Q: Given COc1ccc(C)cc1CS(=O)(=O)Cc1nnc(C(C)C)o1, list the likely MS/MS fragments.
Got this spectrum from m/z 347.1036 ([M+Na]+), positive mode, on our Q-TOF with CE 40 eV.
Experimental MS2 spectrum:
Peak m/z | Int. % | Ion
----- | ----- | -----
77.0386 | 8 | C6H5+
79.0541 | 11 | C6H7+
91.0539 | 4 | C7H7+
103.0549 | 7 | C8H7+
105.0703 | 100 | C8H9+
106.0637 | 3 | 
107.0855 | 9 | C8H11+
119.0496 | 6 | C8H7O+
135.0808 | 70 | C9H11O+
Ion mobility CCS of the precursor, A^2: 180.9
